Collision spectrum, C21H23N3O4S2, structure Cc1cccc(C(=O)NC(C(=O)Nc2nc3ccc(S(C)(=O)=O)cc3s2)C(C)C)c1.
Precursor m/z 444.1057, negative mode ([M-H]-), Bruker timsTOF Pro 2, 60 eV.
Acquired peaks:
148.010:100[C7H4N2S-] 226.996:46[C8H7N2O2S2-] 211.973:9[C7H4N2O2S2-] 164.005:6 120.999:3
Collision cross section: 216.0
